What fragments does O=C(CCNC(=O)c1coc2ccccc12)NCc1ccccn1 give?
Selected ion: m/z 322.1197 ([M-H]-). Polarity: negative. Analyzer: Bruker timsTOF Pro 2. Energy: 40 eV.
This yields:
| m/z | rel. int. | ion |
|---|---|---|
| 160.039 | 3 | C9H6NO2- |
| 149.073 | 54 | C8H9N2O- |
| 133.040 | 16 | C7H5N2O- |
| 117.034 | 100 | C8H5O- |
| 107.061 | 4 | C6H7N2- |
| 105.047 | 9 | C6H5N2- |
| 93.045 | 2 | C5H5N2- |
| 92.052 | 4 | C6H6N- |
Ion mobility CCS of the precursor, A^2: 175.3
